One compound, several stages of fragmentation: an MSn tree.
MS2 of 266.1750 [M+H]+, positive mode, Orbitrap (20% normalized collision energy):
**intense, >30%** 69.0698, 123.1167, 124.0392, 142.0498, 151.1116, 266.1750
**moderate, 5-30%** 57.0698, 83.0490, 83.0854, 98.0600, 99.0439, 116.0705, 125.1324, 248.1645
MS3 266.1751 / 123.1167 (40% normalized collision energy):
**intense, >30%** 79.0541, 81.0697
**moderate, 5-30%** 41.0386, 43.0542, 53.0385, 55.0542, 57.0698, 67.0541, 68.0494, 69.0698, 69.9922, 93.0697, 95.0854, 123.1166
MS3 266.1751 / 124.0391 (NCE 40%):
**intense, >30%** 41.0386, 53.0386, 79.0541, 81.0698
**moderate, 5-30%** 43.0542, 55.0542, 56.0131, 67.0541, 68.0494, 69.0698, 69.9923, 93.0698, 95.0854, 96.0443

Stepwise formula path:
C15H24NO3+, minus C6H9NO3 gives C9H15+
C15H24NO3+, minus C9H18O gives C6H6NO2+
Molecular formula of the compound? C15H23NO3
Suggested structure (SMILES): N(C(=O)C1C(C=C(C)C)C1(C)C)C1CC(C(=O)O)C1
